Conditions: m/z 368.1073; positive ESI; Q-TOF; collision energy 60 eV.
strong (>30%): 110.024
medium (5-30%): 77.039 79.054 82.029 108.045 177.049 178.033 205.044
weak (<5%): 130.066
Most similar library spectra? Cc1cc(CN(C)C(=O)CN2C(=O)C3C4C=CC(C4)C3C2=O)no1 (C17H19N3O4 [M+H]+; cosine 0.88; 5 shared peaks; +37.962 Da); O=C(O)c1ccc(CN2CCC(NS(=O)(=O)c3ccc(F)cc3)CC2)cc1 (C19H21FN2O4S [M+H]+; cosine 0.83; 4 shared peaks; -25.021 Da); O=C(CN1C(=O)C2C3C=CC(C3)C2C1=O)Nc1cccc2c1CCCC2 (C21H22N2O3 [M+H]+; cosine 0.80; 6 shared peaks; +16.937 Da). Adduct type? [M+H]+. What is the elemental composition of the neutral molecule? C19H17N3O3S. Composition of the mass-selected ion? C19H18N3O3S+. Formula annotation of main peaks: 205.044 C10H9N2OS+, 178.033 C9H8NOS+, 177.049 C9H9N2S+, 110.024 C5H4NO2+, 108.045 C6H6NO+, 82.029 C4H4NO+, 79.054 C6H7+, 77.039 C6H5+. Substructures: amide; imide; nitrile; thiophene. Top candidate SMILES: N#Cc1c(NC(=O)CN2C(=O)C3C4C=CC(C4)C3C2=O)sc2c1CCC2.
